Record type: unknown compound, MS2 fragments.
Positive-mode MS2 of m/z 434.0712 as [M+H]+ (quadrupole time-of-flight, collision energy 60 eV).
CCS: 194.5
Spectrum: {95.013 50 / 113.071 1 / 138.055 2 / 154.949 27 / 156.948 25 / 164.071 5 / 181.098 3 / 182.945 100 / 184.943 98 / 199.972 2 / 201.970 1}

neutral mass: 433.0637
precursor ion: C19H21BrN3O4+
fragments: 182.945 C7H4BrO+, 164.071 C9H10NO2+, 154.949 C6H4Br+, 95.013 C5H3O2+
formula: C19H20BrN3O4
rdbe: 11
groups: amide; benzene ring; piperazine; furan; aryl bromide
smiles: O=C(NCCC(=O)N1CCN(C(=O)c2ccoc2)CC1)c1ccc(Br)cc1
